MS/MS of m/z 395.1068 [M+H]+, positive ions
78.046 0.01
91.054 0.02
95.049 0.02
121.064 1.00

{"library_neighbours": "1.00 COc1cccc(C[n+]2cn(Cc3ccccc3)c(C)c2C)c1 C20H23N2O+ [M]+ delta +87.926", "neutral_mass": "394.0987", "formula": "C21H18N2O4S", "fragments": "121.064 C8H9O+", "groups": "phenol, methoxy, aniline nitrogen, sulfonamide, benzene ring", "smiles": "C1(N(Cc2ccc(OC)cc2)c2ccc(O)cc2)=NS(=O)(=O)c2ccccc21", "instrument": "Orbitrap ID-X", "collision_energy": "stepped or merged NCE 15/20/60"}
